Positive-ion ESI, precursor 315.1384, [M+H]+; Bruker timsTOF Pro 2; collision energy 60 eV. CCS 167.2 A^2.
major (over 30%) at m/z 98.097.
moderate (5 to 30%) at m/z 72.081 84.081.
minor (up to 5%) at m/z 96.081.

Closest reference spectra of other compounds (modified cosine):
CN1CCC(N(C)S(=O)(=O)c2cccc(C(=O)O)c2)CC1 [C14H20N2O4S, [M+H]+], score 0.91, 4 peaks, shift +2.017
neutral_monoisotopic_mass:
314.1300
Best-fit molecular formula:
C14H22N2O4S
Deduced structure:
COc1cccc(O)c1S(=O)(=O)N(C)CCN1CCCC1
